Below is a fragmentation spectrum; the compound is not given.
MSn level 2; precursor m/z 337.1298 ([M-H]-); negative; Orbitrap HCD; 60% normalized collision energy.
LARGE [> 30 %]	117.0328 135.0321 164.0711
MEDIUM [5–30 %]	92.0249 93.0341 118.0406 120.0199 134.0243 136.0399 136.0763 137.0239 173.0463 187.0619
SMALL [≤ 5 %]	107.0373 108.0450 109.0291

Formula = C18H18N4O3
Smiles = CCN(Cc1ccc2c(c1)OCCO2)C(=O)c1cnc2nc[nH]c2c1
